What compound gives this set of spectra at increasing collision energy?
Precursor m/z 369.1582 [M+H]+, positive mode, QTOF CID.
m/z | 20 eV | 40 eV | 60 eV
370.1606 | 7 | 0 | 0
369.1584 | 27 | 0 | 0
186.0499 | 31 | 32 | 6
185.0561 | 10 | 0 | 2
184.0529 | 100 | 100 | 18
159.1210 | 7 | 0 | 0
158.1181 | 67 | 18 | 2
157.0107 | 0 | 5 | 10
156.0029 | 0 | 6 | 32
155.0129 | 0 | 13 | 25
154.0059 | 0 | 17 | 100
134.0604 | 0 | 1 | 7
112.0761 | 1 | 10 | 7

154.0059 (C7H5ClNO+) becomes the base peak at high energy, while 184.0529 (C9H11ClNO+) holds that role at low energy.
{"fragments": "184.0529 C9H11ClNO+; 158.1181 C8H16NO2+; 154.0059 C7H5ClNO+", "formula": "C18H25ClN2O4", "smiles": "c1(NC(C)C(=O)N2CCC(C(=O)OCC)CC2)cc(Cl)ccc1OC"}
